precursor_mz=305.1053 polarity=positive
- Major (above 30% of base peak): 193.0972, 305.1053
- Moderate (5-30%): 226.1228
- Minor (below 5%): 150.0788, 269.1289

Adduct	[M+H]+
Formula	C16H17ClN2O2
Smiles	CC1(C)CC(=O)C2=C(C1)NC(=O)NC2c1ccccc1Cl
Name	4-(2-chlorophenyl)-7,7-dimethyl-4,6,7,8-tetrahydroquinazoline-2,5(1H,3H)-dione
Instrument	Orbitrap ID-X
Collision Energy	NCE 20%
